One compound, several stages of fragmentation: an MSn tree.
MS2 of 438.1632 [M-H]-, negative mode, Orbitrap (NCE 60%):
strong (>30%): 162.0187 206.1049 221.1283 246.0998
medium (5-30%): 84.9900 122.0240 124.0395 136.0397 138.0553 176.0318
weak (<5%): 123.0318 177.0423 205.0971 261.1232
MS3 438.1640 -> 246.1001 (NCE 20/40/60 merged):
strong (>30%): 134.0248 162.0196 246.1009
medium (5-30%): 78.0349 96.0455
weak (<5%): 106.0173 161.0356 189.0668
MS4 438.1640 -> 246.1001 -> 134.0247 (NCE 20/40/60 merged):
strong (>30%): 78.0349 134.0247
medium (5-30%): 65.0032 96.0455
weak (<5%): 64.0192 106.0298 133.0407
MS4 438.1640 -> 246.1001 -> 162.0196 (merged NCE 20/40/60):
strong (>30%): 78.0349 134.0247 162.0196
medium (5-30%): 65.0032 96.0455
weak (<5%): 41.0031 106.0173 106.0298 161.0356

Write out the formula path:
C21H23F3N3O4- -(C8H9F3NO)-> C13H14N2O3- -(C6H10NO)-> C7H4NO2-
C21H23F3N3O4- -(C8H9F3NO)-> C13H14N2O3- -(C5H10N)-> C8H4NO3-
Question: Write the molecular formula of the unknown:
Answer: C21H24F3N3O4
Question: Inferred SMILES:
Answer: COc1cn(CC(=O)Nc2ccc(OC(F)(F)F)cc2)c(CN2CCCCC2)cc1=O
